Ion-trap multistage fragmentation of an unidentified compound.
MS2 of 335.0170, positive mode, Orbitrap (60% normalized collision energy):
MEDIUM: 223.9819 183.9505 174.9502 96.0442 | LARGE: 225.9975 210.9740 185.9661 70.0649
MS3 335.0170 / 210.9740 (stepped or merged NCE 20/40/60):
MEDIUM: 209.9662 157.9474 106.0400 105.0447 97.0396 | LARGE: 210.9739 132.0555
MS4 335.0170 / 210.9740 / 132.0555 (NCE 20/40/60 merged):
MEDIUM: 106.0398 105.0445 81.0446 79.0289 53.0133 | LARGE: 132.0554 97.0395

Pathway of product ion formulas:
C10H16BrN4O2S+, minus C3H10NO2S gives C7H6BrN3+, minus Br gives C7H6N3+
adduct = [M+H]+
formula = C10H15BrN4O2S
smiles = CN(C1CCN(c2ncc(Br)cn2)C1)S(C)(=O)=O
name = N-[1-(5-bromopyrimidin-2-yl)pyrrolidin-3-yl]-N-methylmethanesulfonamide
